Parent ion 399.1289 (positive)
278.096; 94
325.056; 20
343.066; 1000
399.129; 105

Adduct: [M+H]+
Formula: C20H19FN4O2S
Class: Organoheterocyclic compounds > Quinolines and derivatives > Aminoquinolines and derivatives
Smiles: CC(C)(C)S(=O)(=O)c1ccc2nccc(Nc3n[nH]c4ccc(F)cc34)c2c1
Instrument: Orbitrap ID-X
Collision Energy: NCE 30%
